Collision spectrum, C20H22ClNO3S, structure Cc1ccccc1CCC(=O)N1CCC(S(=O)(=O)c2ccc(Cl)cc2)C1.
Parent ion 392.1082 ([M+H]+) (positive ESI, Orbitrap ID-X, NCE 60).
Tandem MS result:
strong (>30%): 70.065 105.069 119.085 246.035
medium (5-30%): 71.073 91.054 117.069
weak (<5%): 68.049 79.054 86.060 158.966 174.961 217.008
